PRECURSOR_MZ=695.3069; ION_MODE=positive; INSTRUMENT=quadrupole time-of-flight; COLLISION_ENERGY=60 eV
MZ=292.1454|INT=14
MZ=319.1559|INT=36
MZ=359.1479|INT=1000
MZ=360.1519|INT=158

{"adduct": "[2M+Na]+", "formula": "C19H20N4O2", "fragments": "359.1479 C19H20N4NaO2+, 319.1559 C19H19N4O+", "groups": "amide; alcohol; benzene ring", "name": "N-(1-hydroxy-3-phenylpropan-2-yl)-N-methyl-1-phenyl-1H-1,2,4-triazole-3-carboxamide", "smiles": "CN(C(=O)c1ncn(-c2ccccc2)n1)C(CO)Cc1ccccc1"}
